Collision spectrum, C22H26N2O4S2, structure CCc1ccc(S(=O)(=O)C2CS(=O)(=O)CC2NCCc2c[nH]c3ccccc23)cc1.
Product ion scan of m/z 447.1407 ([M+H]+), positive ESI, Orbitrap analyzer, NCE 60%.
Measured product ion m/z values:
117.0694 Th, 7; 132.0803 Th, 11 "C9H10N+"; 143.0726 Th, 4 "C10H9N+"; 144.0803 Th, 100 "C10H10N+"
